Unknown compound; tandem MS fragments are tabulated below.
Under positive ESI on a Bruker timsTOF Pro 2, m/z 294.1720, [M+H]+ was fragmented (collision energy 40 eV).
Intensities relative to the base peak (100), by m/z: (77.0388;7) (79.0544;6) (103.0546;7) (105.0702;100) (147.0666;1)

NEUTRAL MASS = 293.1640
PRECURSOR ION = C17H20N5+
FRAGMENTS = 105.0702 C8H9+; 103.0546 C8H7+; 79.0544 C6H7+; 77.0388 C6H5+
DIAGNOSTIC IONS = 77.0388 = phenyl
FORMULA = C17H19N5
RDBE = 11
GROUPS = tertiary amine, aniline nitrogen, nitrile, benzene ring, piperazine
SMILES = Cc1ccccc1CN1CCN(c2nccnc2C#N)CC1
